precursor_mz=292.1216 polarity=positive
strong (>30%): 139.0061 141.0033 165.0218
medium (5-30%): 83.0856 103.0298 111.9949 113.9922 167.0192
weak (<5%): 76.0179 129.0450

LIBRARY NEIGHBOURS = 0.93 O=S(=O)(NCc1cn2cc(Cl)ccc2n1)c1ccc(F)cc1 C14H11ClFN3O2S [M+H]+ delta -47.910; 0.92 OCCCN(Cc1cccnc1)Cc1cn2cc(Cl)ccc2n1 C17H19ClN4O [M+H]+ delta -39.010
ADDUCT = [M+H]+
FORMULA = C15H18ClN3O
SMILES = O=C(NCc1cn2cc(Cl)ccc2n1)C1CCCCC1
INSTRUMENT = Bruker timsTOF Pro 2
COLLISION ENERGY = 60 eV
CCS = 171.6
